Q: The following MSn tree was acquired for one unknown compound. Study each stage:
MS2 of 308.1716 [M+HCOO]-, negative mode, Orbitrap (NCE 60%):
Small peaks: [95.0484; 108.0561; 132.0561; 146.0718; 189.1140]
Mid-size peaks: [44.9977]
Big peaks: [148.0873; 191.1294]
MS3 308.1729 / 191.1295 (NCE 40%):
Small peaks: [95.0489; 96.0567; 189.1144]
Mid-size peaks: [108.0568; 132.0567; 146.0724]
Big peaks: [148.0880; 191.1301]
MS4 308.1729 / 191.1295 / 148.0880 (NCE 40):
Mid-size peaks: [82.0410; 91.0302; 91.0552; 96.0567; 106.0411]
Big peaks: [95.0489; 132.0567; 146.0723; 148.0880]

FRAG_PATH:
C14H22N5O3-, minus C4H7NO3 gives C10H15N4-, minus C2H5N gives C8H10N3-
Q: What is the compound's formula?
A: C13H21N5O
Q: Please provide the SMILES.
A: CCNC(=O)N1CC(c2n[nH]c(C)n2)C(C2CC2)C1
